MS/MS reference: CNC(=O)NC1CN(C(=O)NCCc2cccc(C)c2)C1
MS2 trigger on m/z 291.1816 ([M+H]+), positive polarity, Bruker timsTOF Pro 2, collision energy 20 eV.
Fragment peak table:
tall, over 30%: 291.183 [C15H23N4O2+]	156.078 [C6H10N3O2+]	130.098 [C5H12N3O+]. medium, 5 to 30%: 234.161 [C13H20N3O+]	119.087 [C9H11+]	113.072 [C5H9N2O+]. short, up to 5%: 260.141 [C14H18N3O2+]	217.136 [C13H17N2O+].
